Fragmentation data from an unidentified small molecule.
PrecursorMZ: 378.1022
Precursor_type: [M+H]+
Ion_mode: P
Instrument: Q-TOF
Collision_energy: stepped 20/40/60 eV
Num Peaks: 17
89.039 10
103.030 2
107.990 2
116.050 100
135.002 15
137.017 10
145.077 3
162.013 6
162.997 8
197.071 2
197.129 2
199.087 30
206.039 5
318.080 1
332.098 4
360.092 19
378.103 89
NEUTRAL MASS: 377.0946
PRECURSOR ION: C19H16N5O2S+
FRAGMENTS: 360.092 C19H14N5OS+, 199.087 C12H11N2O+, 162.997 C7H3N2OS+, 162.013 C7H4N3S+, 137.017 C6H5N2S+, 135.002 C6H3N2S+, 116.050 C8H6N+, 89.039 C7H5+
FORMULA: C19H15N5O2S
RDBE: 15
GROUPS: amide, lactam, nitrile, benzene ring, pyridine, thiazole
SMILES: c1ccc2nc(C(=O)NC3CCN(Cc4ccc(C#N)cc4)C3=O)sc2n1
